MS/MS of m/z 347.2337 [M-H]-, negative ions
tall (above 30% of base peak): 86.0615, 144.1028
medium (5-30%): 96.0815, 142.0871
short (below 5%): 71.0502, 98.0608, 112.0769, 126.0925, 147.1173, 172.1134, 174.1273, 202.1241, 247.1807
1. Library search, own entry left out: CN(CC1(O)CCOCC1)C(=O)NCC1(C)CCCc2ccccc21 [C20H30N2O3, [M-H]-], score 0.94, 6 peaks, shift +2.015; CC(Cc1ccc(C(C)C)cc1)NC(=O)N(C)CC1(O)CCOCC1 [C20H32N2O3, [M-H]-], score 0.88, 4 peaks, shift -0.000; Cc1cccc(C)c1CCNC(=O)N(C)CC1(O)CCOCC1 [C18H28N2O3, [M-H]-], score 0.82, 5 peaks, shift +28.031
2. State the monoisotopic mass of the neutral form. 348.2413
3. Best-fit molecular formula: C20H32N2O3
4. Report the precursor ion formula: C20H31N2O3-
5. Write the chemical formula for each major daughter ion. 144.1028 C7H14NO2-, 142.0871 C7H12NO2-, 86.0615 C4H8NO-
6. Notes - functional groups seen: alcohol, urea, benzene ring
7. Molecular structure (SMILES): c1cc(C(C)(C)CC)ccc1CNC(=O)N(C)CC1(O)CCOCC1
8. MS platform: Bruker timsTOF Pro 2
9. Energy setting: 40 eV
10. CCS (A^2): 197.6
